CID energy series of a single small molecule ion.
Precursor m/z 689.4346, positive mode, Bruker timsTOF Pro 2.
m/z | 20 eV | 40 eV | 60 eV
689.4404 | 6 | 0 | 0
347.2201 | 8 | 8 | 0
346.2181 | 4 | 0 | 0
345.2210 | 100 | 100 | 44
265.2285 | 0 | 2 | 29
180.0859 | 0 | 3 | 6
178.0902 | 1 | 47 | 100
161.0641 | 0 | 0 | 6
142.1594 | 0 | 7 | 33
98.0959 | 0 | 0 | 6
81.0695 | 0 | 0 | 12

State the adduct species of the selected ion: [2M+H]+
Empirical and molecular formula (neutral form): C17H32N2O3S
Translate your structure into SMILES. CCC1CCCC(CNC(=O)NC2CCCC(S(C)(=O)=O)C2)C1
